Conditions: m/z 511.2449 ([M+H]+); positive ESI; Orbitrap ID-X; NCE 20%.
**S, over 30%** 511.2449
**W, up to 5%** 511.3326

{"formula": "C29H30N6O3"}
